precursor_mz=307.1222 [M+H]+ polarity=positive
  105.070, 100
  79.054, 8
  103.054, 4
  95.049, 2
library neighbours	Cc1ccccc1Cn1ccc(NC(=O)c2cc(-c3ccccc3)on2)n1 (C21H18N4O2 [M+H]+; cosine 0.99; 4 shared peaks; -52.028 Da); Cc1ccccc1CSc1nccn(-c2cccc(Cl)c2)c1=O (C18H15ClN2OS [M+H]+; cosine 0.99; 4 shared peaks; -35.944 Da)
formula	C14H18N4O2S
fragments	105.070 C8H9+, 103.054 C8H7+, 79.054 C6H7+
smiles	O=S(=O)(Cc1cccc(C)c1)N1CC(Cn2ccnn2)C1
instrument	Orbitrap ID-X
collision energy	60% (normalized)
